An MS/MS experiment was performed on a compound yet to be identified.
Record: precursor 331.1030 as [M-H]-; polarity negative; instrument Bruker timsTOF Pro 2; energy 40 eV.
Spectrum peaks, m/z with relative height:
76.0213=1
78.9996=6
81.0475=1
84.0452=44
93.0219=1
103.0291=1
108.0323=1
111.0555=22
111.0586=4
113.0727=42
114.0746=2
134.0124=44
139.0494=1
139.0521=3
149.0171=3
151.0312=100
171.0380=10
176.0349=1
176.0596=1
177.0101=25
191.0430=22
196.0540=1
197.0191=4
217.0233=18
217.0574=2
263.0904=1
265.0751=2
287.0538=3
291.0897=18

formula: C13H15F3N4O3
smiles: CC1C(=O)NCCN1C(=O)Nc1ccnc(OCC(F)(F)F)c1
